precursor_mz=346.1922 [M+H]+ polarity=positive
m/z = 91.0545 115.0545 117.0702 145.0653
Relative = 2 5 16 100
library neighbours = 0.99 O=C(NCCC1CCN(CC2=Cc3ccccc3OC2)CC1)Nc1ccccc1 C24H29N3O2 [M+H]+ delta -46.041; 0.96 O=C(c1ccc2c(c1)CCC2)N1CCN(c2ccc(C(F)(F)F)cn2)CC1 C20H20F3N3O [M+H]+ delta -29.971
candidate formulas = C22H23N3O (+2.3 ppm), C10H27N5O8 (-3.0 ppm), C17H29FNO3P (-5.8 ppm), C13H26F3N3O4 (-7.6 ppm); 37 CHNOPSFCl formulas within 10 ppm
formula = C22H23N3O
fragments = 145.0653 C10H9O+; 117.0702 C9H9+; 115.0545 C9H7+
smiles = O=C(c1ccc2c(c1)CCC2)N1CCC(c2nc3ccccc3[nH]2)CC1
name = 2-[1-(2,3-dihydro-1H-indene-5-carbonyl)piperidin-4-yl]-1H-1,3-benzodiazole
instrument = Bruker timsTOF Pro 2
collision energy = 40 eV
ccs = 187.2
